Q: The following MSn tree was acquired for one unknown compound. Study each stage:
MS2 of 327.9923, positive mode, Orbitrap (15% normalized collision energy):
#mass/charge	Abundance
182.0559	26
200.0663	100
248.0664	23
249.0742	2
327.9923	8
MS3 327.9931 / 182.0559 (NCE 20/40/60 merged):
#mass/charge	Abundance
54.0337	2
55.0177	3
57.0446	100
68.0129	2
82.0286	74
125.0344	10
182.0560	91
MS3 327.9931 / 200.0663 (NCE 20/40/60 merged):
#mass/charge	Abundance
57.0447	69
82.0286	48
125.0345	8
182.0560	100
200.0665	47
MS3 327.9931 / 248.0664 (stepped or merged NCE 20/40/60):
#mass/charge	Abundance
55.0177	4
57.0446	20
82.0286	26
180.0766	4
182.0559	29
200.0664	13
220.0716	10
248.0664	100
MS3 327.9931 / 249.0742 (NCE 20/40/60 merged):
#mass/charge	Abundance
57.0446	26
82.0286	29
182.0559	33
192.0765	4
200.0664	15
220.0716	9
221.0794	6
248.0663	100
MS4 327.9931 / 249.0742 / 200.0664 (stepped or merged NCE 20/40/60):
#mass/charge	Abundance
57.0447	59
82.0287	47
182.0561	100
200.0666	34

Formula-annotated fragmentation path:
C11H11BrN3O4+, minus C4H3BrO gives C7H8N3O3+
C11H11BrN3O4+, minus BrH gives C11H10N3O4+
C11H11BrN3O4+, minus Br gives C11H11N3O4+
ADDUCT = [M+H]+
FORMULA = C11H10BrN3O4
SMILES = Cn1c(NC(=O)c2ccc(Br)o2)cc(=O)n(C)c1=O
